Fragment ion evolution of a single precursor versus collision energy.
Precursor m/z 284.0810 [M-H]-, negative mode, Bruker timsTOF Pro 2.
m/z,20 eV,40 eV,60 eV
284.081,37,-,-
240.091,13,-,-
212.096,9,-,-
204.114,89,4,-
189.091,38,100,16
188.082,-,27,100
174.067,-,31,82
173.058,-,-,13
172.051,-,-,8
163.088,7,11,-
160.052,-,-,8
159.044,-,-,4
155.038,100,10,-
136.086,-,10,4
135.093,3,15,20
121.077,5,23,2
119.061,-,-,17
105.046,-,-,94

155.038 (C7H8ClN2-) is most intense at low collision energy but is overtaken by 188.082 (C10H10N3O-) at high collision energy.
Q: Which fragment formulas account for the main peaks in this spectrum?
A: 240.091 C11H15ClN3O-, 204.114 C11H14N3O-, 188.082 C10H10N3O-, 155.038 C7H8ClN2-, 121.077 C7H9N2-, 119.061 C7H7N2-, 105.046 C6H5N2-
Q: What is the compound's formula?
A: C12H16ClN3O3
Q: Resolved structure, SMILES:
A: CC(C)c1ncc(Cl)c(C(=O)NC(C)(C)C(=O)O)n1
Q: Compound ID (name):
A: 2-{[5-chloro-2-(propan-2-yl)pyrimidin-4-yl]formamido}-2-methylpropanoic acid
